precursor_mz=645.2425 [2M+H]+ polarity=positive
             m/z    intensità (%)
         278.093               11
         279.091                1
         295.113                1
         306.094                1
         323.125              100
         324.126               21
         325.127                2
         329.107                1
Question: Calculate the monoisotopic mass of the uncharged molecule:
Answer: 322.1178
Question: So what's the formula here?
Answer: C16H14N6O2
Question: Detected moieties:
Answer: amide; benzene ring
Question: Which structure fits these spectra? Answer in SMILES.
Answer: Cc1ccc(NC(=O)c2cccc(C(N)=O)c2)cc1-n1cnnn1
Question: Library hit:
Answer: N1-[4-methyl-3-(1H-1,2,3,4-tetrazol-1-yl)phenyl]benzene-1,3-dicarboxamide
Question: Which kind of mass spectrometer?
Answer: Bruker timsTOF Pro 2
Question: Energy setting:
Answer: 20 eV
Question: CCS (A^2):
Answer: 238.8
